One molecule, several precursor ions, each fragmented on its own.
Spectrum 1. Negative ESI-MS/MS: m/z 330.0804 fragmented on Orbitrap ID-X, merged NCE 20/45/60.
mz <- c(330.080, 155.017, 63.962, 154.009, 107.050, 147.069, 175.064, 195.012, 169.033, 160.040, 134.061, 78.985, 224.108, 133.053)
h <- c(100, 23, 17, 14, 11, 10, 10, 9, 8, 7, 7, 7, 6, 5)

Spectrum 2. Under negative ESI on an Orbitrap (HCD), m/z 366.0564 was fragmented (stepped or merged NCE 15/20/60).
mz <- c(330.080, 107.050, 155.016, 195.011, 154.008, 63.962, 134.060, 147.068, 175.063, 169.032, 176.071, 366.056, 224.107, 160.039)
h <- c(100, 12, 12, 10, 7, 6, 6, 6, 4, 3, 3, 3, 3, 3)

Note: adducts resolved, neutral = 331.0877 from 330.0804 as [M-H]-; 331.0870 from 366.0564 as [M+Cl]-.
Formula: C17H17NO4S
Fragments: from the [M+Cl]- precursor, 330.080 C17H16NO4S-; 195.011 C9H7O3S-; 155.016 C7H7O2S-; 107.050 C7H7O-; 63.962 O2S-
Smiles: CC(=O)Nc1ccc(C(=O)CS(=O)(=O)c2ccc(C)cc2)cc1
Name: N-(4-{2-[(4-methylphenyl)sulfonyl]acetyl}phenyl)acetamide
